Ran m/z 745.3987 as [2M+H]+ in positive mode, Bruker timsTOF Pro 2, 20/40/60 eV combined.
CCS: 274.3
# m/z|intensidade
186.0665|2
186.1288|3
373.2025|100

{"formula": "C23H24N4O", "fragments": "373.2025 C23H25N4O+", "groups": "amide, benzene ring, piperidine, pyrrolidine", "smiles": "Cc1nc(-c2ccc(C(=O)N3C4CCC3CC(c3ccccc3)C4)cc2)n[nH]1", "name": "(1R,3R,5S)-8-[4-(5-methyl-4H-1,2,4-triazol-3-yl)benzoyl]-3-phenyl-8-azabicyclo[3.2.1]octane"}
